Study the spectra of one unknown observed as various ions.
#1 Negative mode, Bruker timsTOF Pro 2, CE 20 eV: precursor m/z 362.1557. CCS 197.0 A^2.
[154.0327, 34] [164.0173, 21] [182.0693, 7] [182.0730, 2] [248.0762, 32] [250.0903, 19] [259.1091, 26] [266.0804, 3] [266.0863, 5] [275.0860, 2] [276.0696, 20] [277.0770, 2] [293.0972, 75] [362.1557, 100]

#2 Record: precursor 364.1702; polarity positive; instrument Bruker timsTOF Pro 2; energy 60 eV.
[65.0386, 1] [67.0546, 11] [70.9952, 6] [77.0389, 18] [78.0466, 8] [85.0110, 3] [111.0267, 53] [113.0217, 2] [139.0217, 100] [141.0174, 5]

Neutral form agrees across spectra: 363.1630 from 362.1557 as [M-H]-; 363.1629 from 364.1702 as [M+H]+.
{"formula": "C18H25N3O3S", "fragments": "from the [M-H]- precursor, 250.0903 C13H16NO2S-; 164.0173 C8H6NOS-; 154.0327 C7H8NOS-", "smiles": "O1CCC(C(NC(=O)c2cc(C)sc2C)c2nc(C(C)C)no2)CC1"}
